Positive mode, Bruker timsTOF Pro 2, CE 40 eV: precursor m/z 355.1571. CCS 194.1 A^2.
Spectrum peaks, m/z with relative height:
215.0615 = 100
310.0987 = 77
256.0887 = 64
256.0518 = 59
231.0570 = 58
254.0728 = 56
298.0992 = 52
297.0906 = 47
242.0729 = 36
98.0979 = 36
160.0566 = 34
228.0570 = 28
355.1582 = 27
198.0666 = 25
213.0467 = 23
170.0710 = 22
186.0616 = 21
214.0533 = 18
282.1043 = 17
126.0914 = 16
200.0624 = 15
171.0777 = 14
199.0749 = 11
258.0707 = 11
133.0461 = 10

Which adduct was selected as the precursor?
[M+H]+
Molecule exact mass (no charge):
354.1492
Annotated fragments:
310.0987 C17H13FN3O2+; 298.0992 C16H13FN3O2+; 297.0906 C16H12FN3O2+; 256.0887 C14H11FN3O+; 256.0518 C13H7FN3O2+; 254.0728 C14H9FN3O+; 242.0729 C13H9FN3O+; 98.0979 C6H12N+
Loss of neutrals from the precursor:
C2H7N (dimethylamine or ethylamine) to 310.0987
What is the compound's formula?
C19H19FN4O2
What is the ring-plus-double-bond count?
12
Which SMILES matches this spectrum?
CN(C)CC1(c2nc(-c3ccc(Oc4ccc(F)cc4)nc3)no2)CC1
